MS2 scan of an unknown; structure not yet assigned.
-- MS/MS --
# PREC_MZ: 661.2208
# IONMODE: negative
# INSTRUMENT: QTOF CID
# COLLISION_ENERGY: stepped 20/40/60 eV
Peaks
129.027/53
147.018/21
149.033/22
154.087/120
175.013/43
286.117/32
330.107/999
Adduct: [2M-H]-
Formula: C14H16F3N3O3
Smiles: O=C(O)C1CC12CCN(C(=O)Cn1ccc(C(F)(F)F)n1)CC2
